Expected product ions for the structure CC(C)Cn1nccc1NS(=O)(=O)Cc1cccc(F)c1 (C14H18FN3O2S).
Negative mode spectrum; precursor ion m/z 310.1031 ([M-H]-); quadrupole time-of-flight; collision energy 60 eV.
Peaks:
63.962	6	O2S-
65.014	17	C3HN2-
67.030	6	C3H3N2-
94.041	100	C4H4N3-
108.037	3	C7H5F-
137.096	3
CCS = 167.4
